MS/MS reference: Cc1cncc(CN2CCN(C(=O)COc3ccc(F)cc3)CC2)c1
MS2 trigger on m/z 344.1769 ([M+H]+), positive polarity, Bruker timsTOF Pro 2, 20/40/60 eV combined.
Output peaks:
77.039/13 C6H5+|79.055/8 C6H7+|93.058/6|106.066/34 C7H8N+|108.081/100 C7H10N+|344.178/28 C19H23FN3O2+
